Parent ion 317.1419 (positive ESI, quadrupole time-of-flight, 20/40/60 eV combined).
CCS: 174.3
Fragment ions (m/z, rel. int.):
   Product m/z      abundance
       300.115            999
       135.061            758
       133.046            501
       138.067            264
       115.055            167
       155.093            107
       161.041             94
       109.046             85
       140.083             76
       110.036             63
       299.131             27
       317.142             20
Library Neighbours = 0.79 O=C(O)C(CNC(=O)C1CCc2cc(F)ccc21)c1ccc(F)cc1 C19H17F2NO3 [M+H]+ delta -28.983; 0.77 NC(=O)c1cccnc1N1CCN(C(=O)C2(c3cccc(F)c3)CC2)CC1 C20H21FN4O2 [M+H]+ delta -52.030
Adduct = [M+H]+
Formula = C16H17FN4O2
Fragments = 300.115 C16H15FN3O2+, 135.061 C9H8F+, 133.046 C9H6F+
Neutral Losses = H3N (ammonia) to 300.115
Name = 1-ethyl-4-(5-fluoro-2,3-dihydro-1H-indene-1-amido)-1H-pyrazole-3-carboxamide
Smiles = CCn1cc(NC(=O)C2CCc3cc(F)ccc32)c(C(N)=O)n1
